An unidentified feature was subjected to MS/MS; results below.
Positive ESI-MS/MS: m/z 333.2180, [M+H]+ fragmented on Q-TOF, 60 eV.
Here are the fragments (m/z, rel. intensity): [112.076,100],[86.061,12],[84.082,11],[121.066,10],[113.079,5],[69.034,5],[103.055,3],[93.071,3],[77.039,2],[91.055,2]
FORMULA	C19H28N2O3
SMILES	CC(C)Oc1ccc(CCNC(=O)CC(C)N2CCCC2=O)cc1
